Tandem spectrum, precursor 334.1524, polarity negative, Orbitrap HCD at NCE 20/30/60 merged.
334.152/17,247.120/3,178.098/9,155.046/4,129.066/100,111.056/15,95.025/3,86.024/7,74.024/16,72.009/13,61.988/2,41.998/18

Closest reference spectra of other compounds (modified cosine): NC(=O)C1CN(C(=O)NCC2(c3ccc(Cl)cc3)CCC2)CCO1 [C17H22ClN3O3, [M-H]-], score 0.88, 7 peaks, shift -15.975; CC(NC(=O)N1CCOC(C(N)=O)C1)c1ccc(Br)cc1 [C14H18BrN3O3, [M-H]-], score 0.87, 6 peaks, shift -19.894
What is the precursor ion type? [M-H]-
Which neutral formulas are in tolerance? C15H21N5O4 (+1.0 ppm), C12H25ClF3N3O2 (+2.8 ppm), C13H26N3O5P (-4.0 ppm), C14H26ClN3O4 (-4.5 ppm); 17 CHNOPSFCl formulas within 5 ppm
Anyone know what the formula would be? C15H21N5O4
Peak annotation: 129.066 C5H9N2O2-, 74.024 C2H4NO2-, 41.998 CNO-
What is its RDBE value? 8
Predicted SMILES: NC(=O)C1CN(C(=O)Nc2ccc(N3CCOCC3)nc2)CCO1
Which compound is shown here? N4-[6-(morpholin-4-yl)pyridin-3-yl]morpholine-2,4-dicarboxamide
